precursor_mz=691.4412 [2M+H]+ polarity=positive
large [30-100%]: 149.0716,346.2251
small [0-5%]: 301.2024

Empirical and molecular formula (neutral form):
C18H27N5O2
Fragmentation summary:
346.2251 C18H28N5O2+, 149.0716 C8H9N2O+
Tentative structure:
C1CCN(C2CCN(C(=O)c3ccc(N(C)C)nc3)CC2)C1C(N)=O
Library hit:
1-{1-[6-(dimethylamino)pyridine-3-carbonyl]piperidin-4-yl}pyrrolidine-2-carboxamide
Which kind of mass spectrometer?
Bruker timsTOF Pro 2
Which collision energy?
20/40/60 eV combined
Collision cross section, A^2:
256.2
